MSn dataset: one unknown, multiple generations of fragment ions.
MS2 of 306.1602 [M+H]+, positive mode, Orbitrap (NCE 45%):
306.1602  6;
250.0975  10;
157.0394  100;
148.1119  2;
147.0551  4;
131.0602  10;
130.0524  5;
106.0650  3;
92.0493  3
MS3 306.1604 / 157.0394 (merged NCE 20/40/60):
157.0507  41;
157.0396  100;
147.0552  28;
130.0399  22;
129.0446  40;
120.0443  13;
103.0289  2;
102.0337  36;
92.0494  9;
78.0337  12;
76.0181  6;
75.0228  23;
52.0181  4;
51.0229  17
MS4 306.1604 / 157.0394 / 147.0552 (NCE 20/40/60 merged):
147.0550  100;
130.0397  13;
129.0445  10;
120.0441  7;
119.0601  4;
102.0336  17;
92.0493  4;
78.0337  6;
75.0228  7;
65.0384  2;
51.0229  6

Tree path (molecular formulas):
C19H20N3O+, minus C10H15N gives C9H5N2O+
Question: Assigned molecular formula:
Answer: C19H19N3O
Question: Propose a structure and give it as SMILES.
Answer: CCCCc1ccc(NC(=O)c2ccc3nccnc3c2)cc1
